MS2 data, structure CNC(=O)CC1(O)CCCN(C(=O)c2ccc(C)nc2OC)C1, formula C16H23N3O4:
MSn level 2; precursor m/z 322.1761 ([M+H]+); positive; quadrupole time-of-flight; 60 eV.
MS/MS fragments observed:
150.0554 | 61 / 122.0602 | 4 / 120.0450 | 29 / 107.0368 | 9 / 96.0808 | 12 / 94.0653 | 13 / 92.0496 | 100 / 79.0415 | 5 / 67.0542 | 3 / 65.0388 | 15
Collision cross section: 174.4
